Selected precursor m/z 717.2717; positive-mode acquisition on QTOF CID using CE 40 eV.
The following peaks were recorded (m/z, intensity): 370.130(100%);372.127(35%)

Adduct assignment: [2M+Na]+
Monoisotopic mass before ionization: 347.1401
State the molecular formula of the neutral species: C18H22ClN3O2
